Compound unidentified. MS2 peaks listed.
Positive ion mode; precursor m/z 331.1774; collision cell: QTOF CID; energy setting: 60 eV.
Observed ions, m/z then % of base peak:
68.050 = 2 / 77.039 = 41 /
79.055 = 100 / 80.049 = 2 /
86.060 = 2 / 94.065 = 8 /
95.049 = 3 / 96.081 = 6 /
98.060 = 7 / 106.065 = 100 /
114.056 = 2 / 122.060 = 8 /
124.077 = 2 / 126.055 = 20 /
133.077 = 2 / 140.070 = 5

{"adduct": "[M+H]+", "formula": "C17H22N4O3", "smiles": "c1ccc(C(=O)N2CC(N3CC(C(=O)NC)CC3=O)C2)nc1CC"}
